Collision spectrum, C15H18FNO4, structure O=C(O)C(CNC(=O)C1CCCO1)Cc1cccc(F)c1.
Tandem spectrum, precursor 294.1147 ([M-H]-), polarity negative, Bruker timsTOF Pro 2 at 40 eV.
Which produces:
+++, > 30 %: [84.045, 114.056]
+, ≤ 5 %: [72.008, 96.044]
CCS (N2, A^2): 180.8
